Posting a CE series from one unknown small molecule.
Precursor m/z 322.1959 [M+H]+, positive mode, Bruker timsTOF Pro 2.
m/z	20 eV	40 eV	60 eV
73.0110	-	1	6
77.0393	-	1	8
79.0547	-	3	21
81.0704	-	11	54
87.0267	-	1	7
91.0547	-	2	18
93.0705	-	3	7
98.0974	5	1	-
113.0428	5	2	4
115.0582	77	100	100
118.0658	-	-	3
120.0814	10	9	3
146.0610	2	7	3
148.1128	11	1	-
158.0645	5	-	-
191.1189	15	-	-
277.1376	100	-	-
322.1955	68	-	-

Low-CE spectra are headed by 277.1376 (C15H21N2OS+); high-CE spectra are headed by 115.0582 (C6H11S+).
Fragments	277.1376 C15H21N2OS+, 191.1189 C11H15N2O+, 148.1128 C10H14N+, 120.0814 C8H10N+, 115.0582 C6H11S+, 91.0547 C7H7+, 81.0704 C6H9+, 79.0547 C6H7+
Formula	C17H27N3OS
Smiles	CN(C)Cc1ccc(CNC(=O)NCC2(C)CCCS2)cc1
